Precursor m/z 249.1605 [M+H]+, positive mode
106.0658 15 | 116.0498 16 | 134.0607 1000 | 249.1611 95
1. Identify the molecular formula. C14H20N2O2
2. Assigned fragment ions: 134.0607 C8H8NO+
3. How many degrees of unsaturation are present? 6
4. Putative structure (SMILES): CNc1ccccc1C(=O)NCC1CCCOC1
5. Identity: 2-(methylamino)-N-[(oxan-3-yl)methyl]benzamide
6. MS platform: Bruker timsTOF Pro 2
7. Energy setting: 20 eV
8. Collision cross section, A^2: 157.5
